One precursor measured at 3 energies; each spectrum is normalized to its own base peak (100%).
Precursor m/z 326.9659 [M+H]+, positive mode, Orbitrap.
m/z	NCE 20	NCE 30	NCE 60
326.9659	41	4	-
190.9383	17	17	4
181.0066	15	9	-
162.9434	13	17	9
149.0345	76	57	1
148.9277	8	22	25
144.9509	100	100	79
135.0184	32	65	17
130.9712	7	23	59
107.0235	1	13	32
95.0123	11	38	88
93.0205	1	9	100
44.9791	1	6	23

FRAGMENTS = 190.9383 C6H4ClOS2+, 181.0066 C7H5N2O2S+, 162.9434 C5H4ClS2+, 144.9509 C5H2ClOS+, 135.0184 C6H3N2O2+, 130.9712 C5H4ClS+, 107.0235 C5H3N2O+, 44.9791 CHS+
FORMULA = C12H7ClN2O3S2
SMILES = O=C(CSc1nnc(-c2ccco2)o1)c1ccc(Cl)s1
